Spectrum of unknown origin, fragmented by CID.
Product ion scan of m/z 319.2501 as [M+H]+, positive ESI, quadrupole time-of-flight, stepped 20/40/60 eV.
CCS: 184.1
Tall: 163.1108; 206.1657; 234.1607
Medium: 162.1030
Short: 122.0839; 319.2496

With [M+H]+ as the ion type, we get M = 319.2501 - 1.0073 = 318.2428.
8 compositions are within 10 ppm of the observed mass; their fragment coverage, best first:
C18H30N4O +2.7 ppm, 100%
C11H27FN10 +7.6 ppm, 93%
C16H35N2O2P -2.5 ppm, 82%
C18H30N4O is favoured by the fragmentation data (+2.7 ppm; RDBE 6).
Product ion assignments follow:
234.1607 C13H20N3O+, loss of piperidine (C5H11N)
206.1657 C12H20N3+, loss of C6H11NO
162.1030 C9H12N3+, loss of C9H19NO
With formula C18H30N4O, the structure that explains the spectrum is Cc1nc(NC(C)C(=O)N2CCCCC2)nc(C)c1CC(C)C.
